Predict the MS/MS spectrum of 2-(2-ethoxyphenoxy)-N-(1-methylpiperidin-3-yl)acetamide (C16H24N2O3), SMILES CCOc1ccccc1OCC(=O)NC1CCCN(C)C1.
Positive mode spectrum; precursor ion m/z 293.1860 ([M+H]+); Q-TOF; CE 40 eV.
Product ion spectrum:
moderate (5 to 30%): 70.0655	82.0654	96.0811	97.0888
intense (over 30%): 98.0967
Ion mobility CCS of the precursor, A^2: 175.1
